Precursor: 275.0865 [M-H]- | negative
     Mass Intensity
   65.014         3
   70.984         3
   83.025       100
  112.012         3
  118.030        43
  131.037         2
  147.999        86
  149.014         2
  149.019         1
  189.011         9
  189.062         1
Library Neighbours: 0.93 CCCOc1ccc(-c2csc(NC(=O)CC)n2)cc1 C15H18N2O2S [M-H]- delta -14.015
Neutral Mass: 276.0932
Candidate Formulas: C8H15F3N2O5 (+1.7 ppm), C14H16N2O2S (+1.9 ppm), C11H14F6O (-4.0 ppm), C9H17ClN6S (+5.0 ppm), C16H14F2O2 (-8.7 ppm); 36 CHNOPSFCl formulas within 10 ppm
Formula: C14H16N2O2S
Rdbe: 8
Groups: amide, benzene ring, thiazole
Smiles: O(CCC)c1ccc(-c2csc(NC(C)=O)n2)cc1
Instrument: Bruker timsTOF Pro 2
Collision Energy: 60 eV
Ccs: 172.8
